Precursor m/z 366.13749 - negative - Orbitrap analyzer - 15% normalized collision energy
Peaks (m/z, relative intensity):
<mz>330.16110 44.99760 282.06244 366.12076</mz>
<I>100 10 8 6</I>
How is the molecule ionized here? [M+Cl]-
Formula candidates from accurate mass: C13H22F5N3O (-0.6 ppm), C21H21N3O (-1.1 ppm), C14H18FN9 (+3.5 ppm), C18H22FN3O2 (-4.6 ppm); 17 CHNOPSFCl formulas within 5 ppm
Neutral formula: C21H21N3O
Propose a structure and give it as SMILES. Cn1nc2c(c1NC(=O)c1ccc(Cc3ccccc3)cc1)CCC2
